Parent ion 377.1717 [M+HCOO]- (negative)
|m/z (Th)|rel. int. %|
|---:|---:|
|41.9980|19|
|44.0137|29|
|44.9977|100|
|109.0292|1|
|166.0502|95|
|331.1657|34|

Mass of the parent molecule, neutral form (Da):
332.1736
Formula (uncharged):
C18H24N2O4
Neutral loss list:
CH2O2 (formic acid from the adduct) to 331.1657
Which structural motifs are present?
alcohol, urea, benzene ring, furan
Q: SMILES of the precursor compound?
CCCCOc1ccc(NC(=O)NCCC(O)c2ccoc2)cc1
Which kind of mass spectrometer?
Orbitrap ID-X
Which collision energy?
NCE 20
